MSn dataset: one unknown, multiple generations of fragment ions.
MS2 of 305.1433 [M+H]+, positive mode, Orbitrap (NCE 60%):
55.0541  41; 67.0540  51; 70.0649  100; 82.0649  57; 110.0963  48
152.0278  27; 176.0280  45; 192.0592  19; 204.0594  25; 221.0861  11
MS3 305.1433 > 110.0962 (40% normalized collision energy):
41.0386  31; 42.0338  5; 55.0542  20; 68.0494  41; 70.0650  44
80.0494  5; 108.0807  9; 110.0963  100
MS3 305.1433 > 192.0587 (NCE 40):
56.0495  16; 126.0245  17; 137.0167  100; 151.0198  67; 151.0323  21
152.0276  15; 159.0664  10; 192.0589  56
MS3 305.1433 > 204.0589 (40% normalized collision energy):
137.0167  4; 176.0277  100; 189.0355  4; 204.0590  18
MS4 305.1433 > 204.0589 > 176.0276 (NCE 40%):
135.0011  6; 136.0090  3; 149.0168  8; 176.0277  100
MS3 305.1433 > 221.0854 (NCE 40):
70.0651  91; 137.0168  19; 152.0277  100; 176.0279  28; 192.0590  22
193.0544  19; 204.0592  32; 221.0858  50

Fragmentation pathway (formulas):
C15H21N4OS+ -(C8H9N3OS)-> C7H12N+
C15H21N4OS+ -(C6H11NO)-> C9H10N3S+
C15H21N4OS+ -(C5H11NO)-> C10H10N3S+ -(C2H4)-> C8H6N3S+
C15H21N4OS+ -(C5H8O)-> C10H13N4S+
- Formula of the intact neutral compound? C15H20N4OS
- Elucidated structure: c1cc2sc(NC3CCN(C4CCOCC4)C3)nc2cn1
